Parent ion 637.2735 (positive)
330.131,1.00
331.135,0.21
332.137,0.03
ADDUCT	[2M+Na]+
NEUTRAL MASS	307.1420
FORMULA	C16H21NO5
FRAGMENTS	330.131 C16H21NNaO5+
INSTRUMENT	Bruker timsTOF Pro 2
COLLISION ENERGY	40 eV
CCS	249.3
